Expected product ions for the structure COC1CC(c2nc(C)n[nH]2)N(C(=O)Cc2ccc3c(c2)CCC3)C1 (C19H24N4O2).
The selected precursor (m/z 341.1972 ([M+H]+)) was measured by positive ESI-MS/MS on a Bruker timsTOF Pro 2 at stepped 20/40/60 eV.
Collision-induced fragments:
341.198 Th / 77 C19H25N4O2+
232.134 Th / 3 C14H18NO2+
183.125 Th / 100 C8H15N4O+
151.099 Th / 11 C7H11N4+
134.072 Th / 21 C7H8N3+
131.086 Th / 42 C10H11+
116.063 Th / 5 C9H8+
115.055 Th / 3 C9H7+
110.072 Th / 8 C5H8N3+
100.077 Th / 10 C5H10NO+
91.055 Th / 9 C7H7+
84.057 Th / 26 C3H6N3+
CCS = 184.5
